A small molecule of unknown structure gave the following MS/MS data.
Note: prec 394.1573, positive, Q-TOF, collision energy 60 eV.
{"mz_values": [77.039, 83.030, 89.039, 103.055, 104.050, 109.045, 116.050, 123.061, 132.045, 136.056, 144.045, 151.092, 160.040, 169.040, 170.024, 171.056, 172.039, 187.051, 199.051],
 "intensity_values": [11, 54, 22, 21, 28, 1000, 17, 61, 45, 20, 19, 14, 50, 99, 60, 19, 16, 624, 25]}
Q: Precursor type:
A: [M+H]+
Q: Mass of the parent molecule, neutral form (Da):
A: 393.1489
Q: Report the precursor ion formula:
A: C22H21FN3O3+
Q: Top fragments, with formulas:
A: 187.051 C10H7N2O2+; 169.040 C10H5N2O+; 132.045 C8H6NO+; 109.045 C7H6F+
Q: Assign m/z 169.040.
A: C10H5N2O+
Q: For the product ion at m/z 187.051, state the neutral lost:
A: C12H14FNO
Q: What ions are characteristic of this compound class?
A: 109.045 = fluorobenzyl
Q: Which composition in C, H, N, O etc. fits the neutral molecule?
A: C22H20FN3O3
Q: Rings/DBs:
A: 14
Q: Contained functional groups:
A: amide, benzene ring, furan, pyrimidine, aryl fluoride
Q: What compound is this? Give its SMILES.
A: CC(C)C(NC(=O)Cn1cnc2c(oc3ccccc32)c1=O)c1ccc(F)cc1
